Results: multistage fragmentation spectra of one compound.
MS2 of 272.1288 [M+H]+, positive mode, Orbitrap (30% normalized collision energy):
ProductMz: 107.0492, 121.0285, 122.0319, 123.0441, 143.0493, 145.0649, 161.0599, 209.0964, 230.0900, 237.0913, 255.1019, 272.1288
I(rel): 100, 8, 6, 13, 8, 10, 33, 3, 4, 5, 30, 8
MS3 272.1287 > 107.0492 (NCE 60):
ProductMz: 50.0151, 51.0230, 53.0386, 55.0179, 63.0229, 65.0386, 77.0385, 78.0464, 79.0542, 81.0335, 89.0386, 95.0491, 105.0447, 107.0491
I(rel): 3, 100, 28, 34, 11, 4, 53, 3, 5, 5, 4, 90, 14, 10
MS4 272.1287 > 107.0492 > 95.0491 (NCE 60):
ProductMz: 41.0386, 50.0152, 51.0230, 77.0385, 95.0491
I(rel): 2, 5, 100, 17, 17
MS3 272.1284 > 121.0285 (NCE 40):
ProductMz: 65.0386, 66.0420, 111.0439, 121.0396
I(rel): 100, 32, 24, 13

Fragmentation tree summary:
C16H18NO3+ -(C9H11NO2)-> C7H7O+ -(C)-> C6H7O+
C16H18NO3+ -(C9H13NO)-> C7H5O2+
- Provide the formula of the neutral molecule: C16H17NO3
- Please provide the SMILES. Oc1ccc(CC2NCCc3cc(O)c(O)cc32)cc1
- Identity: Norcoclaurine
- Has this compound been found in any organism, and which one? Gnetum parvifolium, Nelumbo nucifera, Gnetum montanum, Aconitum triphyllum and others
